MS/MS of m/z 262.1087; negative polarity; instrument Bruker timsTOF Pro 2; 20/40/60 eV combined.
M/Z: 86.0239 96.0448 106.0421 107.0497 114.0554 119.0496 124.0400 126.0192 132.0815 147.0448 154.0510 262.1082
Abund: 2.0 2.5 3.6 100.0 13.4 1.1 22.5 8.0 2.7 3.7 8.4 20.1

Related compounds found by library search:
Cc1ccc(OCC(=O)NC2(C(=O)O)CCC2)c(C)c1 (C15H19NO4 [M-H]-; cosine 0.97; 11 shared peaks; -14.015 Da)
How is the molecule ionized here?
[M-H]-
Chemical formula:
C14H17NO4
What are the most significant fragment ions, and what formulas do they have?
124.0400 C6H6NO2-; 114.0554 C5H8NO2-; 107.0497 C7H7O-
Identify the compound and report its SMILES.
Cc1ccccc1OCC(=O)NC1(C(=O)O)CCC1
What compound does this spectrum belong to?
1-[2-(2-methylphenoxy)acetamido]cyclobutane-1-carboxylic acid
